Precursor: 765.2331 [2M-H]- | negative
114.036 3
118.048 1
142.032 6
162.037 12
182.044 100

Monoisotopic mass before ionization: 383.1205
What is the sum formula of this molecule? C16H16F3N5O3
RDBE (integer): 10
Top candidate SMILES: C(NC(=O)N1CC(C(=O)O)C(C(F)(F)F)C1)c1ncnn1-c1ccccc1
Instrument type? Bruker timsTOF Pro 2
CE: 60 eV
Collision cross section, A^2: 248.5
